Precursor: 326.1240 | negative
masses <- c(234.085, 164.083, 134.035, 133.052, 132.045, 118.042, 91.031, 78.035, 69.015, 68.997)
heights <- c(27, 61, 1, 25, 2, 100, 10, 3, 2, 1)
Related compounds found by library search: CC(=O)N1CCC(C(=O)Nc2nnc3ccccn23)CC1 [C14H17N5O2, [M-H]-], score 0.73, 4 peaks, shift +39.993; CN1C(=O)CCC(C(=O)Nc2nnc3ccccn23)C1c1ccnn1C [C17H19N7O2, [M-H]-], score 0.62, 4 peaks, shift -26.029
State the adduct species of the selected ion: [M-H]-
Candidate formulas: C9H22FN7OS2 (+0.5 ppm), C14H16F3N5O (+1.8 ppm), C16H17N5O3 (-5.7 ppm), C8H19ClFN9O2 (-6.6 ppm); 40 CHNOPSFCl formulas within 10 ppm
Which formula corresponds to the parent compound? C14H16F3N5O
Report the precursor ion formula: C14H15F3N5O-
Key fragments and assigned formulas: 133.052 C6H5N4-, 118.042 C6H4N3-
Elucidated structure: C(N1CCC(C(=O)Nc2nnc3ccccn23)CC1)C(F)(F)F
Which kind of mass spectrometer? Bruker timsTOF Pro 2
CE: 60 eV
CCS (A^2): 175.4
